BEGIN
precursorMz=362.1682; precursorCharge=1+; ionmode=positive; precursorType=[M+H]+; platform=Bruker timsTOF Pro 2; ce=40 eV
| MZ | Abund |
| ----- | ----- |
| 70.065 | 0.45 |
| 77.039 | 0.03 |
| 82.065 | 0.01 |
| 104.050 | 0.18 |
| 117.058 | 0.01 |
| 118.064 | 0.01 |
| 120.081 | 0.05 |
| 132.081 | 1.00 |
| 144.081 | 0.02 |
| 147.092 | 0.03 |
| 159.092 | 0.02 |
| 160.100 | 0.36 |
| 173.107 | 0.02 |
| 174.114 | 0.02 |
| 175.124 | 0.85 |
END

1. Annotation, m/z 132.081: C9H10N+
2. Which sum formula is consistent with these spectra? C19H21F2N3O2
3. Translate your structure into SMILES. c1ccc(OC(F)F)c(NC(=O)CN2CCN(c3ccccc3)CC2)c1
